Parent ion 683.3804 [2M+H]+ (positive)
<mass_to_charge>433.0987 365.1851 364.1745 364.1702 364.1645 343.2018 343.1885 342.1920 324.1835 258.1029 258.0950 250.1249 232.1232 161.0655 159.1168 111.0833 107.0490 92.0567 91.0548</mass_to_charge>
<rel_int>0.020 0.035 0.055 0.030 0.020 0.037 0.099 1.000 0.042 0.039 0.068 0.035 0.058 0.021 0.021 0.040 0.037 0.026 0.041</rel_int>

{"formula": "C18H23N5O2", "diagnostic_ions": "91.0548 = benzyl/tropylium", "groups": "amide, benzene ring", "smiles": "CC(CC(=O)Nc1ncn(CC(=O)NCc2ccccc2)n1)C1CC1", "name": "N-{1-[(benzylcarbamoyl)methyl]-1H-1,2,4-triazol-3-yl}-3-cyclopropylbutanamide", "instrument": "Bruker timsTOF Pro 2", "collision_energy": "stepped 20/40/60 eV"}
